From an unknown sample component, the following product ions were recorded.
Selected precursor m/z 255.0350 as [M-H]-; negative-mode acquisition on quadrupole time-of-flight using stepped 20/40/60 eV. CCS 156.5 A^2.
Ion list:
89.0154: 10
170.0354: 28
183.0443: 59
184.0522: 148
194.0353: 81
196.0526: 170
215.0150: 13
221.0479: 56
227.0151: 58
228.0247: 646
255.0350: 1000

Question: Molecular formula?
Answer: C12H8N4OS
Question: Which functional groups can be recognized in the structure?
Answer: pyridine, thiazole, pyrimidine
Question: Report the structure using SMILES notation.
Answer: s1cncc1C=Cc1nc2cnccc2c(=O)[nH]1
